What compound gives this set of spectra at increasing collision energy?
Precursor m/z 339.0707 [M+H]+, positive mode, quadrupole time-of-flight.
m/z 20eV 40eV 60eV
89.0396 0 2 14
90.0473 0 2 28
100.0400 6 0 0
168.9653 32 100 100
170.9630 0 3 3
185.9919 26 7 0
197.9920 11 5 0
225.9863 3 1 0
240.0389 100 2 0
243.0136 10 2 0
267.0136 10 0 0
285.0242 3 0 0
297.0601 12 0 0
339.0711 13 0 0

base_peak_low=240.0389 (C11H15BrN+); base_peak_high=168.9653 (C7H6Br+)
1. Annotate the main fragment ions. 297.0601 C13H18BrN2O+, 267.0136 C11H12BrN2O+, 240.0389 C11H15BrN+, 197.9920 C8H9BrN+, 185.9919 C7H9BrN+, 168.9653 C7H6Br+, 90.0473 C7H6+, 89.0396 C7H5+
2. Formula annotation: C15H19BrN2O2
3. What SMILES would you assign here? c1(CN(CC2CC2)C(=O)CNC(C)=O)cccc(Br)c1
